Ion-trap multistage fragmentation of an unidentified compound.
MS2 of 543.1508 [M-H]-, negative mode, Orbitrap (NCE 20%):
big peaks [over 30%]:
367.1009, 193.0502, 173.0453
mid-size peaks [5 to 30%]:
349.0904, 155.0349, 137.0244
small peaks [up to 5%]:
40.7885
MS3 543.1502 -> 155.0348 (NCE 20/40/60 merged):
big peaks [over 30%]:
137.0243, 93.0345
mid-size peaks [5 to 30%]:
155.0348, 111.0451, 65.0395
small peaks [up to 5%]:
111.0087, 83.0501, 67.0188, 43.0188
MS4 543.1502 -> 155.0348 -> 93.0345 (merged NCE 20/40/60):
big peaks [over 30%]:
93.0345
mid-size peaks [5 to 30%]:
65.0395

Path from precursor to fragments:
C27H27O12- -(C20H20O8)-> C7H7O4- -(CH2O3)-> C6H5O-
1. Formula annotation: C27H28O12
2. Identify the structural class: Organic oxygen compounds > Organooxygen compounds > Alcohols and polyols
3. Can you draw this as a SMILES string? COc1cc(C=CC(=O)OC2CC(O)(C(=O)O)CC(O)C2OC(=O)C=Cc2ccc(O)c(OC)c2)ccc1O
4. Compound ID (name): 4,5-Diferuloylquinic acid
5. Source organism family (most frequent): Asteraceae
